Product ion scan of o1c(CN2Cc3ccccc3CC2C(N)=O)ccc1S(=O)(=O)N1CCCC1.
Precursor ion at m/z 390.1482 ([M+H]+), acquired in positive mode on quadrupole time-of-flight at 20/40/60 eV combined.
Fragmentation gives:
108.045,0.125(C6H6NO+) 150.092,1.000(C9H12NO+) 255.113,0.055(C15H15N2O2+) 345.127,0.208(C18H21N2O3S+) 390.148,0.066(C19H24N3O4S+)
